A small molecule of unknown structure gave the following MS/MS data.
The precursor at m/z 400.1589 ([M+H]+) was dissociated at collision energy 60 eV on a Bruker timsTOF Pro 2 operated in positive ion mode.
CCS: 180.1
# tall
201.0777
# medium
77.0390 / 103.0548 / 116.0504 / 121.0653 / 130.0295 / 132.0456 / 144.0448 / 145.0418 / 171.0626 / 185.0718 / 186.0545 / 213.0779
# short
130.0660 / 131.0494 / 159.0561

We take [M+H]+, so the intact neutral weighs 400.1589 - 1.0073 = 399.1516 Da.
Formula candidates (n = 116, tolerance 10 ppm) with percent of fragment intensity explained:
C15H22F5N5S 0.0 ppm, 100%
C17H20F3N5O3 -0.5 ppm, 100%
C20H19F2N5O2 +2.4 ppm, 100%
Tie-break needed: C20H19F2N5O2 = C15H22F5N5S on fragment coverage. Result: C20H19F2N5O2 (+2.4 ppm, RDBE 13).
Here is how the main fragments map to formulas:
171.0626 C9H9F2O+, loss of C11H11N5O
144.0448 C9H6NO+, loss of C11H14F2N4O
131.0494 C9H7O+, loss of C11H13F2N5O
121.0653 C8H9O+, loss of C12H11F2N5O
77.0390 C6H5+, loss of C14H15F2N5O2; phenyl
Identified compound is 1-[({1-[3-(difluoromethoxy)phenyl]ethyl}amino)methyl]-4-methyl-4H,5H-[1,2,4]triazolo[4,3-a]quinazolin-5-one; C20H19F2N5O2; CC(NCc1nnc2n(C)c(=O)c3ccccc3n12)c1cccc(OC(F)F)c1
